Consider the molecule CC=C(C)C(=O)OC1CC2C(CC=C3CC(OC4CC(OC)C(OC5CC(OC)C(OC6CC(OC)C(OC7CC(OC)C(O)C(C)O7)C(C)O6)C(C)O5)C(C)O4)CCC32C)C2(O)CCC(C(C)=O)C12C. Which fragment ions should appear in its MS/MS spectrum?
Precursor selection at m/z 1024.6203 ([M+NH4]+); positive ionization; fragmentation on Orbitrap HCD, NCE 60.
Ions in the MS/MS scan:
mz:59.0489 ab:6 (C3H7O+)
mz:65.0385 ab:4 (C5H5+)
mz:67.0540 ab:21 (C5H7+)
mz:69.0332 ab:43 (C4H5O+)
mz:69.0696 ab:9 (C5H9+)
mz:71.0488 ab:4 (C4H7O+)
mz:79.0539 ab:25 (C6H7+)
mz:85.0645 ab:7 (C5H9O+)
mz:87.0439 ab:5 (C4H7O2+)
mz:95.0489 ab:64 (C6H7O+)
mz:97.0645 ab:100 (C6H9O+)
mz:111.0437 ab:4 (C6H7O2+)
mz:113.0594 ab:25 (C6H9O2+)
mz:127.0754 ab:4 (C7H11O2+)
mz:143.0853 ab:4
mz:157.1009 ab:6
